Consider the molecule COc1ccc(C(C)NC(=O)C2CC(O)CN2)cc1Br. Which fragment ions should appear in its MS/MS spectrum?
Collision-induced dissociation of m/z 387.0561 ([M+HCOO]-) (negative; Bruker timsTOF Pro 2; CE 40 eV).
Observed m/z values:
s (>30%) | 78.9184 [Br-]
m (5-30%) | 342.0545, 341.0498 [C14H18BrN2O3-], 202.0758 [C11H10N2O2-]
Collision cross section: 185.5
